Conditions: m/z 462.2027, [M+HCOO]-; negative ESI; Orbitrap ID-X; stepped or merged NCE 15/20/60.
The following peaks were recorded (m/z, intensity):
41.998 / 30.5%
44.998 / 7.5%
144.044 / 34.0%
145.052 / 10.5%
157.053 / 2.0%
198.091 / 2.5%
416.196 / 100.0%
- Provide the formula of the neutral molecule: C25H27N3O3
- Predicted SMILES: COc1ccc2[nH]cc(CCNC(=O)c3cn(CC(C)C)c(=O)c4ccccc34)c2c1
